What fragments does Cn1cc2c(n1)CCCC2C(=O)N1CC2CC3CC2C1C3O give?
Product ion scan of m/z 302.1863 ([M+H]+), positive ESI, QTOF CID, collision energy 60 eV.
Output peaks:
<mz>135.092 94.066 108.076 121.077 120.069 77.039 107.061</mz>
<i>999 208 157 97 78 62 54</i>
<annotation>"C8H11N2+" "C6H8N+" "" "C7H9N2+" "C7H8N2+" "C6H5+" "C6H7N2+"</annotation>
